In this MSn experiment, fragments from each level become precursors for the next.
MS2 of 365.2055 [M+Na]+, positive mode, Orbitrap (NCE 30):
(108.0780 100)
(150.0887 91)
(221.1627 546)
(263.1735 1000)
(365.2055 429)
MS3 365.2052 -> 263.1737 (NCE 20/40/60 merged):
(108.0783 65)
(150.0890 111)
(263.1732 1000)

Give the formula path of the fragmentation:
C17H30N2NaO5+ -(C4H6O3)-> C13H24N2NaO2+
{"formula": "C17H30N2O5", "name": "Aloxistatin", "smiles": "CCOC(=O)C1OC1C(=O)NC(CC(C)C)C(=O)NCCC(C)C"}
